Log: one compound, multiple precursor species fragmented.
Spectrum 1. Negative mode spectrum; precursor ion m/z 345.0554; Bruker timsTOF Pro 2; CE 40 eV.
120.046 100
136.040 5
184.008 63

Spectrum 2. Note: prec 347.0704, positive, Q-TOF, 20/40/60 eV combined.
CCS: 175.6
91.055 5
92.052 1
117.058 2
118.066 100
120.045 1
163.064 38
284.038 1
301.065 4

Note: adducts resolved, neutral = 346.0627 from 345.0554 as [M-H]-; 346.0631 from 347.0704 as [M+H]+.
Question: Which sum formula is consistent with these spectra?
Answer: C16H14N2O5S
Question: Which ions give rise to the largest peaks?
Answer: from the [M+H]+ precursor, 301.065 C15H13N2O3S+; 163.064 C9H9NO2+; 118.066 C8H8N+; 91.055 C7H7+
Question: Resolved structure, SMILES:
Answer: NC(=O)c1cccc(S(=O)(=O)N2c3ccccc3CC2C(=O)O)c1
